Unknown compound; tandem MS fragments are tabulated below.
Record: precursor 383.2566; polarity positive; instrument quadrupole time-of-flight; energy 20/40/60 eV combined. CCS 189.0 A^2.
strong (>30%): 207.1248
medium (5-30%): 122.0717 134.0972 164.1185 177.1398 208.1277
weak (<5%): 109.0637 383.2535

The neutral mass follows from [M+H]+ as 383.2566 - 1.0073 = 382.2493 Da.
Considering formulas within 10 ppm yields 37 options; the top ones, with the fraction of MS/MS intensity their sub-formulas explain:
C18H31FN6O2 +0.2 ppm, 100%
C19H35N4O2P -1.1 ppm, 100%
C21H30N6O +3.2 ppm, 100%
Candidate C21H30N6O preferred (+3.2 ppm, RDBE 10); candidates such as C18H31FN6O2 achieve the same coverage only with more heteroatom kinds.
Breaking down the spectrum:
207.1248 C10H15N4O+, loss of C11H16N2
177.1398 C11H17N2+, loss of C10H14N4O
164.1185 C9H14N3+, loss of C12H17N3O
134.0972 C9H12N+, loss of C12H19N5O
122.0717 C6H8N3+, loss of C15H23N3O
Fragmentation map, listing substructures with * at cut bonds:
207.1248 *C(=O)NCCc1nnc2n1CCCCC2
177.1398 *N1CCN(C)CC1c1ccccc1
164.1185 *CCc1nnc2n1CCCCC2
134.0972 *C(CN(*)C)c1ccccc1
Formula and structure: C21H30N6O; C1CN(C)CC(c2ccccc2)N1C(=O)NCCc1nnc2n1CCCCC2
